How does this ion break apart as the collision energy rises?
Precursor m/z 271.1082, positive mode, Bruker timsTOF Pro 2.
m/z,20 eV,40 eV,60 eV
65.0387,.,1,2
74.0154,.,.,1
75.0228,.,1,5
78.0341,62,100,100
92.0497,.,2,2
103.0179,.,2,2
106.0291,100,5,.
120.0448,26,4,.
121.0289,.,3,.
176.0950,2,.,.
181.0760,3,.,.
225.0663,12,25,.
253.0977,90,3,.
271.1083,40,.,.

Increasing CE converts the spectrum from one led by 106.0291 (C6H4NO+) to one led by 78.0341 (C5H4N+).
Q: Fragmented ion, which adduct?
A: [M+H]+
Q: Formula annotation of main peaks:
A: 253.0977 C15H13N2O2+, 225.0663 C13H9N2O2+, 120.0448 C7H6NO+, 106.0291 C6H4NO+, 78.0341 C5H4N+
Q: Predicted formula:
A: C15H14N2O3
Q: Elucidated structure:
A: O=C(Nc1ccc(C(=O)OCC)cc1)c1ccccn1
